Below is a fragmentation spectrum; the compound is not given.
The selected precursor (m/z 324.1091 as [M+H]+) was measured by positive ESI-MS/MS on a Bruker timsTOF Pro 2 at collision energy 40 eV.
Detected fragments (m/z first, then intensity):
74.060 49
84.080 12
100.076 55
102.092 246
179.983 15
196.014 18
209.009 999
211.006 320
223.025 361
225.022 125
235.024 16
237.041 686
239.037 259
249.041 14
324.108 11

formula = C13H17ClF3N3O
smiles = OCCN1CCCN(c2ncc(C(F)(F)F)cc2Cl)CC1
